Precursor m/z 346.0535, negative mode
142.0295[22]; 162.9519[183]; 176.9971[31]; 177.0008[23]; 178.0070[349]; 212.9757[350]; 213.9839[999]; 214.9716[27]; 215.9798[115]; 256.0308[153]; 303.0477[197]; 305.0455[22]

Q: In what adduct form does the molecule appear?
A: [M-H]-
Q: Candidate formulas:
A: C14H16Cl2FN3O2 (+1.2 ppm), C18H7F2N5O (-3.1 ppm), C8H10F5N7OS (+5.8 ppm), C11H14ClN5O6 (-7.2 ppm), C11H9F4N7S (+9.1 ppm); 105 CHNOPSFCl formulas within 10 ppm
Q: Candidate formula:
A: C14H16Cl2FN3O2
Q: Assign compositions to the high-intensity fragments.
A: 303.0477 C13H14Cl2FN2O-; 178.0070 C9H5ClNO-; 162.9519 C6H2Cl2F-
Q: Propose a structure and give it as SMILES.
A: CC(NC(=O)C1CCCN1C(N)=O)c1cc(Cl)cc(Cl)c1F
Q: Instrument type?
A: Bruker timsTOF Pro 2
Q: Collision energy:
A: stepped 20/40/60 eV
Q: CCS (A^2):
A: 177.8
